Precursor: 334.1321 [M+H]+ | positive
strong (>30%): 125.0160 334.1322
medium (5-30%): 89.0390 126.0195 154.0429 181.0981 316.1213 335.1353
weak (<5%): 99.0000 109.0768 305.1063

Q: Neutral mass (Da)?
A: 333.1244
Q: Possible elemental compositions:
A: C17H20ClN3O2 (+1.3 ppm), C16H20N3O3P (+1.8 ppm), C15H19N5O2S (-3.4 ppm), C13H18F3N5S (+4.0 ppm), C12H22F3NO4S (+8.0 ppm); 58 CHNOPSFCl formulas within 10 ppm
Q: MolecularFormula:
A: C17H20ClN3O2
Q: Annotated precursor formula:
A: C17H21ClN3O2+
Q: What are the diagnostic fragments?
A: 125.0160 = chlorobenzyl
Q: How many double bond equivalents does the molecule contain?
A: 9
Q: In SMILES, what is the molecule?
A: Cc1c(C2CN(Cc3ccccc3Cl)CC2C(=O)O)cnn1C
Q: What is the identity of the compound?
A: (3R,4S)-1-[(2-chlorophenyl)methyl]-4-(1,5-dimethyl-1H-pyrazol-4-yl)pyrrolidine-3-carboxylic acid
Q: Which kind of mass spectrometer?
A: Bruker timsTOF Pro 2
Q: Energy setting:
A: stepped 20/40/60 eV
Q: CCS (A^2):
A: 176.0
